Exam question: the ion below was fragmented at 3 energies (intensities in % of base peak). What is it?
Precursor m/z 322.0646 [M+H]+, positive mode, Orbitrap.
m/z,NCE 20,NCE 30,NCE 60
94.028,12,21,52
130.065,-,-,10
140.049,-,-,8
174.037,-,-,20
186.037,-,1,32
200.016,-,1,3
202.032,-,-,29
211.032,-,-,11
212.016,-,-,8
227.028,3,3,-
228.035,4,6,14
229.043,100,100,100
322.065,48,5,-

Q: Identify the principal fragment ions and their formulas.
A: 229.043 C12H9N2OS+, 228.035 C12H8N2OS+, 211.032 C12H7N2S+, 94.028 C5H4NO+
Q: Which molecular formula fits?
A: C17H11N3O2S
Q: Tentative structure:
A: O=c1c2cc(-c3ccccc3)sc2ncn1N=Cc1ccco1
